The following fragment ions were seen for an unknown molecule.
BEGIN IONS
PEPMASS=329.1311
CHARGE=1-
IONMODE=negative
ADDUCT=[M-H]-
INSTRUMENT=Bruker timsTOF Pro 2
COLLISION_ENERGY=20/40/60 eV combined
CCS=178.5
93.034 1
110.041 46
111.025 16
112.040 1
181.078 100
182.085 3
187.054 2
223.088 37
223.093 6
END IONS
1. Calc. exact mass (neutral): 330.1380
2. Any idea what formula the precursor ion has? C18H18FN2O3-
3. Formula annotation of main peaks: 111.025 C6H4FO-
4. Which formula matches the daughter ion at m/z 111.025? C6H4FO-
5. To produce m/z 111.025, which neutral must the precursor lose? C12H14N2O2
6. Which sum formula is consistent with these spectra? C18H19FN2O3
7. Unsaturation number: 10
8. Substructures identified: amide, benzene ring, aryl fluoride
9. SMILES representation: CC(=O)N(C)CC(=O)NCc1ccccc1Oc1ccccc1F
10. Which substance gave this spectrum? N-{[2-(2-fluorophenoxy)phenyl]methyl}-2-(N-methylacetamido)acetamide
